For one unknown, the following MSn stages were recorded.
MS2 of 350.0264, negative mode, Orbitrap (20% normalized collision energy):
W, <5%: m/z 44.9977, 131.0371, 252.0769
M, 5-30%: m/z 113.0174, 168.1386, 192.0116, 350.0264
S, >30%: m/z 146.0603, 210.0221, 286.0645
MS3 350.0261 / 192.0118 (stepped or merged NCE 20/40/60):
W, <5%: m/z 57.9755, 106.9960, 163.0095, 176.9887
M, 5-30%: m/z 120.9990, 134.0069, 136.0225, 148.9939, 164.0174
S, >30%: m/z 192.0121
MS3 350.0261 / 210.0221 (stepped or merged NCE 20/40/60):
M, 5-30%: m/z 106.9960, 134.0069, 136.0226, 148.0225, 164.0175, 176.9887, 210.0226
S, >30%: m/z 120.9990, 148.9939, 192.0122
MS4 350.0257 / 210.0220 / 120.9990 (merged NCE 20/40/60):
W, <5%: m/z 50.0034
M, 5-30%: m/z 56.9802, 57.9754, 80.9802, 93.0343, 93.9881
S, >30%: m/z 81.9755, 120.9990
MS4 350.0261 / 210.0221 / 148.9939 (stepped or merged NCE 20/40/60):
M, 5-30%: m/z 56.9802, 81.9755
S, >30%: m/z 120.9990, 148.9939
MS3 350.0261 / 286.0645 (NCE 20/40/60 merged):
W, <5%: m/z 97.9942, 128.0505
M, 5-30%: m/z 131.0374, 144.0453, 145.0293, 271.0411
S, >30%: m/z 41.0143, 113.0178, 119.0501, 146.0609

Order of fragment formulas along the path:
C14H12N3O4S2-, minus C5H4N2OS gives C9H8NO3S-, minus C3H5O3 gives C6H3NS-
C14H12N3O4S2-, minus C5H4N2OS gives C9H8NO3S-, minus C2H5O2 gives C7H3NOS-
C14H12N3O4S2-, minus O2S gives C14H12N3O2S-
Question: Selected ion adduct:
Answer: [M-H]-
Question: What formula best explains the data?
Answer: C14H13N3O4S2
Question: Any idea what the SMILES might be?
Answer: Cc1cnc(NC(=O)C2=C(O)c3ccccc3S(=O)(=O)N2C)s1
Question: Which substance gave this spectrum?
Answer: meloxicam
